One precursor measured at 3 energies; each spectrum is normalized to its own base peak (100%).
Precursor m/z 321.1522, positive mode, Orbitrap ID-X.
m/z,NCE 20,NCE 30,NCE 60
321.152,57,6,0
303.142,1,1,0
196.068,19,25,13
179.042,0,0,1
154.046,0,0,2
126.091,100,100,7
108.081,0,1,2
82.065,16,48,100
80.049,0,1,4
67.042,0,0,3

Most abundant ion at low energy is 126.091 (C7H12NO+); at high energy it is 82.065 (C5H8N+).
adduct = [M+H]+
formula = C16H18F2N4O
smiles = c1c(F)cc(F)cc1-c1cc(NC(=O)CCC2CCNC2)n[nH]1
